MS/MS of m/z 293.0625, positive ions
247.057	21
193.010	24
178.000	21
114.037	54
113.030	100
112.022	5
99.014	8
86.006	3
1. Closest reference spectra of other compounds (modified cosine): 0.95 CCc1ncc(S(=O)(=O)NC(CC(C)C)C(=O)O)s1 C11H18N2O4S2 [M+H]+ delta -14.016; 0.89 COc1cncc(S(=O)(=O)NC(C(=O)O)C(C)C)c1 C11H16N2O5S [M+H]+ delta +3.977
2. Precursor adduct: [M+H]+
3. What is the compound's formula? C10H16N2O4S2
4. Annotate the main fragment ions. 247.057 C9H15N2O2S2+, 193.010 C5H9N2O2S2+, 178.000 C5H8NO2S2+, 114.037 C5H8NS+, 113.030 C5H7NS+, 112.022 C5H6NS+, 99.014 C4H5NS+
5. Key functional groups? carboxylic acid, sulfonamide, thiazole
6. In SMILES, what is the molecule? s1c(S(=O)(=O)NC(C(=O)O)C(C)C)cnc1CC
7. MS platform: Bruker timsTOF Pro 2
8. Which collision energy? 40 eV
9. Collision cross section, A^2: 164.3
